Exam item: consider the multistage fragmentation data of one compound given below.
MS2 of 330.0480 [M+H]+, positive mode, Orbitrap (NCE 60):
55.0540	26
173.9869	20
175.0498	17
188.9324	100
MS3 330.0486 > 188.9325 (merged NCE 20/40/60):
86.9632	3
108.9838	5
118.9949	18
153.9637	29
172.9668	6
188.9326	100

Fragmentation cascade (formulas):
C15H18Cl2NOS+ -(C8H15NO)-> C7H3Cl2S+
1. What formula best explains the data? C15H17Cl2NOS
2. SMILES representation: O=C1CSC(c2cccc(Cl)c2Cl)N1C1CCCCC1
